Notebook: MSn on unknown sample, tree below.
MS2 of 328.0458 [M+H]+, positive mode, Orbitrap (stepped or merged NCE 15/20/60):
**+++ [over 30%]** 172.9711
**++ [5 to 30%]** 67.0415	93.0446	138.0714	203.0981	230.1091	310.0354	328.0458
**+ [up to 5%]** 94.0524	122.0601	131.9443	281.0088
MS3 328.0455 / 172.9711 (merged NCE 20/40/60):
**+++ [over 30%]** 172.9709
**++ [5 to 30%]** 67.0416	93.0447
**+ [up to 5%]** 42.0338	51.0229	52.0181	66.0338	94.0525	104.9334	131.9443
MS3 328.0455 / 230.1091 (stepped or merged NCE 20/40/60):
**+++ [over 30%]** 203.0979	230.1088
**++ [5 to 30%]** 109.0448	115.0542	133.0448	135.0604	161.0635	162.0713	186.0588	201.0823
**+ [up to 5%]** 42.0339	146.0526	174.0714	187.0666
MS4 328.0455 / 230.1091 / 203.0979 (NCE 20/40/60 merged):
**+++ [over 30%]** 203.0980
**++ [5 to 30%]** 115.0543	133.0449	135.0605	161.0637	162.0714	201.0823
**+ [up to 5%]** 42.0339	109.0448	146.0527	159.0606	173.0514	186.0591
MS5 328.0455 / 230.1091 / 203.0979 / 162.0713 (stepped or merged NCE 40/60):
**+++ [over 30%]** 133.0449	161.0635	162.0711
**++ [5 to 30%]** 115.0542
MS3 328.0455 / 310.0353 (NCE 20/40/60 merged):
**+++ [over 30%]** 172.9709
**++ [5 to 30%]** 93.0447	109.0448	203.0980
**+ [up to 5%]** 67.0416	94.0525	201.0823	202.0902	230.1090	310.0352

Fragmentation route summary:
C13H16BrFN3O+, minus C8H10FNO gives C5H6BrN2+
C13H16BrFN3O+, minus BrH3O gives C13H13FN3+, minus CHN gives C12H12FN2+, minus C2H3N gives C10H9FN+
C13H16BrFN3O+, minus H2O gives C13H14BrFN3+
Formula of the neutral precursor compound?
C13H15BrFN3O
What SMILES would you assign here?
Cn1ncc(Br)c1CNCC(O)c1ccccc1F
